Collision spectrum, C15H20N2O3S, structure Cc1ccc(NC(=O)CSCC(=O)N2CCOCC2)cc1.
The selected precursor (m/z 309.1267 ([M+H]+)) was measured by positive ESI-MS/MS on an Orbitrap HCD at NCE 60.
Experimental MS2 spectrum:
61.0104: 0.044
86.0597: 0.262
88.0754: 0.027
100.0753: 1.000
120.0805: 0.263
146.0598: 0.022
174.0584: 0.165
